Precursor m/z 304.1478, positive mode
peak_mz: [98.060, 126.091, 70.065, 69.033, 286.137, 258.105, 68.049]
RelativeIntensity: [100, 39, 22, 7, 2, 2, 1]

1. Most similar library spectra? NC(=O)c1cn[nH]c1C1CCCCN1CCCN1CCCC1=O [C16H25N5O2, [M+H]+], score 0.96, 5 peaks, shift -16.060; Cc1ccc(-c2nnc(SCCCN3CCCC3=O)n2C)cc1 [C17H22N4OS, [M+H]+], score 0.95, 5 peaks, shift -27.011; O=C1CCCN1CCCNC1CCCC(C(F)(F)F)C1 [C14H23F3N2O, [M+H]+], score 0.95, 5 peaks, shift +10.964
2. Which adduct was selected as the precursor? [M+H]+
3. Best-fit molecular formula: C16H21N3OS
4. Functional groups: lactam; benzene ring; thiazole
5. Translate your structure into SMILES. CCc1cccc2sc(NCCCN3CCCC3=O)nc12
6. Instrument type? Orbitrap ID-X
7. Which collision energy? NCE 60
